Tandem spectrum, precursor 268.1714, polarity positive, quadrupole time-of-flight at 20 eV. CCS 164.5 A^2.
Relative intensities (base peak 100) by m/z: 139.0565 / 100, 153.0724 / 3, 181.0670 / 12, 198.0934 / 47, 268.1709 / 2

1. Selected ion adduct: [M+H]+
2. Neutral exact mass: 267.1635
3. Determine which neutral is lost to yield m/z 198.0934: C5H10
4. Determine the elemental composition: C15H22FNO2
5. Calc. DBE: 5
6. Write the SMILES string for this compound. COc1ccc(CCC(=O)NC(C)(C)CC)cc1F
